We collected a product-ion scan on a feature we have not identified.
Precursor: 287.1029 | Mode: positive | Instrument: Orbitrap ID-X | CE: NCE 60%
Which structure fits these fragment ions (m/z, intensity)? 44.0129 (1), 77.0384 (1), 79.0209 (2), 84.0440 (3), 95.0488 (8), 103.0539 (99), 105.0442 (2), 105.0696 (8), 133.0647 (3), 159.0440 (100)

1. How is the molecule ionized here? [M+H]+
2. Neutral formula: C15H14N2O4
3. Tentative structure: Cc1ccc2oc(C(=O)NC3CCC(=O)NC3=O)cc2c1
